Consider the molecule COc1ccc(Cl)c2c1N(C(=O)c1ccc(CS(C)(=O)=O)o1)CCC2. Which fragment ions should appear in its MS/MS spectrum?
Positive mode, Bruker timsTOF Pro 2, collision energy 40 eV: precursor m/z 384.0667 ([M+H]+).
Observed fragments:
MZ	97.0287	108.0209	182.0375	187.0067	197.0613	276.0793
height	23	100	17	46	56	48
